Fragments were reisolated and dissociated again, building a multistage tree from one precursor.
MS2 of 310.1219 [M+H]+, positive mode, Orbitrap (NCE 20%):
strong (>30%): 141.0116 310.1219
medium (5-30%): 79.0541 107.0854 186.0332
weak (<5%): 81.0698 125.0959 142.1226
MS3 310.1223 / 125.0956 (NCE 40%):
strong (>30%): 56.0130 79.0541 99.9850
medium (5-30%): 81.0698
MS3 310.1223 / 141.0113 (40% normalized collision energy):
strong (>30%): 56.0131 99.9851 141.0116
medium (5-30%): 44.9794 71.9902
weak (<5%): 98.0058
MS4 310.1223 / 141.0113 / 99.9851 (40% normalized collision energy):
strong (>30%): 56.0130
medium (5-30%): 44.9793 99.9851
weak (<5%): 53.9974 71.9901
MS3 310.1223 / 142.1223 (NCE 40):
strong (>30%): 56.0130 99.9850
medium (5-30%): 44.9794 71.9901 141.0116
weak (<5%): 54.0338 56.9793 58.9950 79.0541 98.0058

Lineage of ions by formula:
C14H20N3O3S+, minus C6H7N3O2S gives C8H13O+
C14H20N3O3S+, minus C9H15NO2 gives C5H5N2OS+, minus C2H3N gives C3H2NOS+
C14H20N3O3S+, minus C6H4N2O2S gives C8H16NO+
1. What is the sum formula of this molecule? C14H19N3O3S
2. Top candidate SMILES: Cc1ncc(NC(=O)C(=O)NC2CC3CC(CO)CC32)s1
